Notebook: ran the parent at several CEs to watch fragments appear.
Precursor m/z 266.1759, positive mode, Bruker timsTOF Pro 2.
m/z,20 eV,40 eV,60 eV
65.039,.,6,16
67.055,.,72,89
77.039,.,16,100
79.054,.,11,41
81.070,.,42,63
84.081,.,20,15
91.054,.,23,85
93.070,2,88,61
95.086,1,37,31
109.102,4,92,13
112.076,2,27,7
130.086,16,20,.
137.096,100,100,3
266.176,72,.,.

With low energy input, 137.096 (C9H13O+) is the prominent product ion; with high energy input, 77.039 (C6H5+) is.
Fragmented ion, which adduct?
[M+H]+
Key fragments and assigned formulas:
137.096 C9H13O+, 130.086 C6H12NO2+, 112.076 C6H10NO+, 109.102 C8H13+, 95.086 C7H11+, 93.070 C7H9+, 91.054 C7H7+, 84.081 C5H10N+
Formula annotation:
C15H23NO3
Structure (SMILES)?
CC1CCC(=CC(=O)N2CCC(C(=O)O)CC2)CC1
